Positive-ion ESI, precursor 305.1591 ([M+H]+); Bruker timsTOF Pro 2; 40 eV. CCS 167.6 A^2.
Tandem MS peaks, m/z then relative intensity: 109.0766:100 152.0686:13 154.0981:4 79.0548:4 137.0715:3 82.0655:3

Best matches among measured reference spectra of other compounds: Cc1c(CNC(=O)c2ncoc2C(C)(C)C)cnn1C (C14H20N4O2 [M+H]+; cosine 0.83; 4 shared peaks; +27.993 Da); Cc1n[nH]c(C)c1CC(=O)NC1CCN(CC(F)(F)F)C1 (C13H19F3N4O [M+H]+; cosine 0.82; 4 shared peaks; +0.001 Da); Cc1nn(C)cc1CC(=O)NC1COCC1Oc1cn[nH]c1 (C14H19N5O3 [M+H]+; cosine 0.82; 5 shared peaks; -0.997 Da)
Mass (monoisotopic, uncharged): 304.1511
Formulas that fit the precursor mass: C13H19F3N4O (+2.4 ppm), C11H16N10O (+3.2 ppm), C15H25FO3S (+3.2 ppm), C13H22F2N4S (-4.9 ppm), C7H22ClFN8O2 (-6.6 ppm); 23 CHNOPSFCl formulas within 10 ppm
Molecular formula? C13H19F3N4O
State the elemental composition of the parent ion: C13H20F3N4O+
Fragment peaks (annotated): 154.0981 C7H12N3O+, 152.0686 C6H9F3N+, 137.0715 C7H9N2O+, 109.0766 C6H9N2+
2D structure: n1(CC(=O)N2CC(N)CCC2C(F)(F)F)nc(C)cc1C
